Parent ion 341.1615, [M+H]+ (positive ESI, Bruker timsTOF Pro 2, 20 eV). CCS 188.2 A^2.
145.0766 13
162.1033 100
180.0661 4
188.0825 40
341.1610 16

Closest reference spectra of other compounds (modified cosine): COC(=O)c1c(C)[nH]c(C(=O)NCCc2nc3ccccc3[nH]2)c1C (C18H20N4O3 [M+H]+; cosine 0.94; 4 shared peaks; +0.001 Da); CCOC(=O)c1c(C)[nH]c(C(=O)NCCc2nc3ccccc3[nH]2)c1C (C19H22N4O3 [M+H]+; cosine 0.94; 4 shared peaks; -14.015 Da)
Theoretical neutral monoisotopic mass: 340.1535
Formulas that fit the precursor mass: C18H20N4O3 (+2.0 ppm), C9H25N8O2PS (-4.9 ppm), C15H26F2O4S (+6.6 ppm), C14H26ClFN2O4 (-6.7 ppm); 50 CHNOPSFCl formulas within 10 ppm
State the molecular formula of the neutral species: C18H20N4O3
Which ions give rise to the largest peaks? 188.0825 C10H10N3O+; 162.1033 C9H12N3+; 145.0766 C9H9N2+
Connectivity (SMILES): COC(=O)c1c(C)[nH]c(C(=O)NCc2nc3ccccc3n2C)c1C
